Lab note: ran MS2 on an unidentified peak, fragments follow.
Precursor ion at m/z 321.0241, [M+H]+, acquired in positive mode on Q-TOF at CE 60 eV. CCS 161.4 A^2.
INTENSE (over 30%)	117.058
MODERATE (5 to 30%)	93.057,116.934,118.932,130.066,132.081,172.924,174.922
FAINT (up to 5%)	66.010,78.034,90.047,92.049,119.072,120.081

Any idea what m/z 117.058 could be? C8H7N+
Neutral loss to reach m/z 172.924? C9H12N2
Neutral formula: C14H13BrN2O2
Double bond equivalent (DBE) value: 9
2D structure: O=C(c1ccc(Br)o1)N1CCCC1c1ccccn1
